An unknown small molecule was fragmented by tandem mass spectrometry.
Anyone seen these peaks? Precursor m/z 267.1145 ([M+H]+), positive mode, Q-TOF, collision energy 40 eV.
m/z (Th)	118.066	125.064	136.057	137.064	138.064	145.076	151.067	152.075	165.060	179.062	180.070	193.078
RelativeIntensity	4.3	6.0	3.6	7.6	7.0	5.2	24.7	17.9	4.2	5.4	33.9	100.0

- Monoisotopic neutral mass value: 266.1067
- Fragment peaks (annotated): 193.078 C10H10FN2O+, 180.070 C9H9FN2O+, 152.075 C8H9FN2+, 151.067 C8H8FN2+, 137.064 C8H8FN+
- Name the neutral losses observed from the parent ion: C3H6O2 (C3H6O2 (methyl acetate or propionic acid)) to 193.078
- Assigned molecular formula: C13H15FN2O3
- Connectivity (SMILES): CCOC(=O)CNc1cc2c(cc1F)NC(=O)CC2
